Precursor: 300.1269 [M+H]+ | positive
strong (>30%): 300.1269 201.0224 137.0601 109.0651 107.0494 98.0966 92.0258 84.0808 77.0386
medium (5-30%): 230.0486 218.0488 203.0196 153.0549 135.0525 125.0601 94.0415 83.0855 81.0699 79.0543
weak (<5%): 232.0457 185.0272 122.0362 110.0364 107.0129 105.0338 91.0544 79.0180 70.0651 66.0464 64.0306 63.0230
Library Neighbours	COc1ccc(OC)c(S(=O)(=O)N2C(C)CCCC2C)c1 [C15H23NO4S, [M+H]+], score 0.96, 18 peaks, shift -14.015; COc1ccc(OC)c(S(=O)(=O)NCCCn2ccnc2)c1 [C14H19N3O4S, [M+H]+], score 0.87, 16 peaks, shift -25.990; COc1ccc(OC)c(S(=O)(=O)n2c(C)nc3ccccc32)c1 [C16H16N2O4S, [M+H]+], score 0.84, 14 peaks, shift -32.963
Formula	C14H21NO4S
Diagnostic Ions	84.0808 = tetrahydropyridinium (piperidine type); 77.0386 = phenyl
Rdbe	5
Smiles	COc1ccc(OC)c(S(=O)(=O)N2CCCCC2C)c1
Instrument	Bruker timsTOF Pro 2
Collision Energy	stepped 20/40/60 eV
Ccs	160.8
